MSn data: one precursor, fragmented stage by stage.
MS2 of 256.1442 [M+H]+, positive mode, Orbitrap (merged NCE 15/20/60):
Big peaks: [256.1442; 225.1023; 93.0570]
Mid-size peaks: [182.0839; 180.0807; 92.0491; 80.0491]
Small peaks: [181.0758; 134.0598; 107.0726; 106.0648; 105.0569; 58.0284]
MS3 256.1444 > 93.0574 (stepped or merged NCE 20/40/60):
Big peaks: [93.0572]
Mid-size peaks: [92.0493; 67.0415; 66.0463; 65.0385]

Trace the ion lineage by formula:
C15H18N3O+ -(C9H11N2O)-> C6H7N+
Formula: C15H17N3O
Smiles: CNC(=O)c1ccc(C)c(NCc2ccncc2)c1
